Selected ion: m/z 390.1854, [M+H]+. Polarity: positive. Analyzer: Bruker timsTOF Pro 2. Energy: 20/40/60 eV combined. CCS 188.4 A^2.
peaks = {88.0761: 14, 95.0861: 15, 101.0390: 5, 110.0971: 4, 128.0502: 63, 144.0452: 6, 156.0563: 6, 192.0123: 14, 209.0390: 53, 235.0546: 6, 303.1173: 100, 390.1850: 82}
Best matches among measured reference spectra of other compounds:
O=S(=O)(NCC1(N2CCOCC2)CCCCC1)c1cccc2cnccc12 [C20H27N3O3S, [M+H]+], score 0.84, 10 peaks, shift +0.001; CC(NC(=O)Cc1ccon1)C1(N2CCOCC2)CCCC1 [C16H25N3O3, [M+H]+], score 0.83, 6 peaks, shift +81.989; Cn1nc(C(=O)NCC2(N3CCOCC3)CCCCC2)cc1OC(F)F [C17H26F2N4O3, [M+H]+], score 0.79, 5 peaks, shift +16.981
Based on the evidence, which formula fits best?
C20H27N3O3S
Precursor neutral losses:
C4H9NO (morpholine) to 303.1173
Canonical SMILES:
CC(NS(=O)(=O)c1cccc2cnccc12)C1(N2CCOCC2)CCCC1
